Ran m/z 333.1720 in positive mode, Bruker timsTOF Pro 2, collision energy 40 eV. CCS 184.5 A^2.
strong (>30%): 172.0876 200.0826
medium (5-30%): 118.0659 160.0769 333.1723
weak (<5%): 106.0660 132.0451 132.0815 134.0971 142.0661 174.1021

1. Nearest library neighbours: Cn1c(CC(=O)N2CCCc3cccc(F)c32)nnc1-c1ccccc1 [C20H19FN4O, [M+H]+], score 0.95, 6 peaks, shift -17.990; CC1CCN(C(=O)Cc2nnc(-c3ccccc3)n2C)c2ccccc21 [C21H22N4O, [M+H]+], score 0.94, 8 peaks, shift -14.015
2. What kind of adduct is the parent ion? [M+H]+
3. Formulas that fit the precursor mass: C17H21FN4O2 (-0.4 ppm), C19H25ClN2O (-2.5 ppm), C20H20N4O (+3.0 ppm), C15H26FN2O3P (-5.4 ppm), C17H30ClO2P (-7.4 ppm); 40 CHNOPSFCl formulas within 10 ppm
4. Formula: C20H20N4O
5. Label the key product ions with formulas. 200.0826 C11H10N3O+, 172.0876 C10H10N3+, 160.0769 C10H10NO+
6. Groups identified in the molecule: amide, benzene ring
7. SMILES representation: Cn1c(CC(=O)N2CCCc3ccccc32)nnc1-c1ccccc1
